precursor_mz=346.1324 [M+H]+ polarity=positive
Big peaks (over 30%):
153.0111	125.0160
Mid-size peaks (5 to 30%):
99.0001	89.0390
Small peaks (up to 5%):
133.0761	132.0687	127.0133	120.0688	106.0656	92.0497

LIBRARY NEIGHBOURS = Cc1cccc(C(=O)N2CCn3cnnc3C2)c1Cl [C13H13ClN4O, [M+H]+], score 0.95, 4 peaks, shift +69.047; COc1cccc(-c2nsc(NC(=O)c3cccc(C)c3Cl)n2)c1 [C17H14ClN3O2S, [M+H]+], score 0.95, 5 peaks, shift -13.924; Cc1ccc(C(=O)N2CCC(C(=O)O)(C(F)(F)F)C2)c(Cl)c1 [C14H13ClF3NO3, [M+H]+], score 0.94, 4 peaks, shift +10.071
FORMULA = C18H20ClN3O2
FRAGMENTS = 153.0111 C8H6ClO+; 125.0160 C7H6Cl+; 89.0390 C7H5+
DIAGNOSTIC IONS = 125.0160 = chlorobenzyl
SMILES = Cc1cccc(Cl)c1C(=O)NCc1cccc(N2CCOCC2)n1
INSTRUMENT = Bruker timsTOF Pro 2
COLLISION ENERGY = 60 eV
CCS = 177.6
